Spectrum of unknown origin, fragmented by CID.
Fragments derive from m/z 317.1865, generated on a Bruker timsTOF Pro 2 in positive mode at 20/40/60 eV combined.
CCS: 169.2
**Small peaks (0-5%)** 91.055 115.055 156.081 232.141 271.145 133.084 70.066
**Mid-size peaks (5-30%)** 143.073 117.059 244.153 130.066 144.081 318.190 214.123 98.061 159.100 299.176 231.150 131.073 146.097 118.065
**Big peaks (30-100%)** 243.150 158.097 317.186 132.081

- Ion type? [M+H]+
- Product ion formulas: 243.150 C15H19N2O+; 214.123 C14H16NO+; 158.097 C11H12N+; 144.081 C10H10N+; 143.073 C10H9N+; 132.081 C9H10N+; 130.066 C9H8N+; 117.059 C8H7N+
- What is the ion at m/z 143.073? C10H9N+
- Precursor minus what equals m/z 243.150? C3H6O2
- Anyone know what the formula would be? C18H24N2O3
- Detected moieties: amide; lactam; benzene ring
- Proposed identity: 1-{2-[1-(2-ethoxyacetyl)-2,3-dihydro-1H-indol-3-yl]ethyl}pyrrolidin-2-one
- What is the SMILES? CCOCC(=O)N1CC(CCN2CCCC2=O)c2ccccc21
